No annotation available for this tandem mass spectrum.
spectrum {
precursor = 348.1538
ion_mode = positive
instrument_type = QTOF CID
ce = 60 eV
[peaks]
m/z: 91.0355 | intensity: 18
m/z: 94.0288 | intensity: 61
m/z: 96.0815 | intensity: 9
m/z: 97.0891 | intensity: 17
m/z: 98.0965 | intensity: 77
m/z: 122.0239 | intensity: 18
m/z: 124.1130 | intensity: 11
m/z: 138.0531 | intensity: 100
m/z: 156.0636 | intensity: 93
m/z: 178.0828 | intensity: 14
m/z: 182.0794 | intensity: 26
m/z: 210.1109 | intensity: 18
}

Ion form [M+H]+; neutral M computed as 348.1538 - 1.0073 = 347.1465.
Considering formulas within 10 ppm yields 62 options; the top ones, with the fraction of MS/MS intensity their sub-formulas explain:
C15H20F3N3O3 +2.4 ppm, 100%
C13H17N9O3 +3.1 ppm, 96%
C15H23F2N3O2S -4.0 ppm, 100%
C17H21N3O5 -4.6 ppm, 96%
C13H17F4N7 -4.7 ppm, 96%
Equal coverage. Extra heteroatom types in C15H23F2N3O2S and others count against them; C15H20F3N3O3 stands (+2.4 ppm, RDBE 6).
Proposed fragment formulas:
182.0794 C7H11F3NO+, loss of C8H10N2O2
156.0636 C5H9F3NO+, loss of C10H12N2O2
138.0531 C5H7F3N+, loss of C10H14N2O3
98.0965 C6H12N+, loss of C9H9F3N2O3
94.0288 C5H4NO+, loss of C10H17F3N2O2
Bond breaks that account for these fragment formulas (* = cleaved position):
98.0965 *CN1CCC(*)CC1
94.0288 *Oc1ccnc(*)c1
This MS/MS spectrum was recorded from CC(O)(CN1CCC(Oc2ccnc(C(N)=O)c2)CC1)C(F)(F)F, which has the formula C15H20F3N3O3.
